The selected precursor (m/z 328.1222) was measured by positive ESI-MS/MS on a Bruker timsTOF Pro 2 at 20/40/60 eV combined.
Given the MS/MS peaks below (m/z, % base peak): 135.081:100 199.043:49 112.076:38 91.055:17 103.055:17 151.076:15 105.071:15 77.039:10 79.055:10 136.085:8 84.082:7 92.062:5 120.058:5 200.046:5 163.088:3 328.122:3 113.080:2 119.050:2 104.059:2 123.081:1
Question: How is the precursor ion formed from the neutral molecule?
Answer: [M+H]+
Question: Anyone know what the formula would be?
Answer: C15H21NO5S
Question: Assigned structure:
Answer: COc1cc(C)c(S(=O)(=O)N(C)C2CC(C(=O)O)C2)c(C)c1
Question: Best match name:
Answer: (1s,3s)-3-(N-methyl-4-methoxy-2,6-dimethylbenzenesulfonamido)cyclobutane-1-carboxylic acid
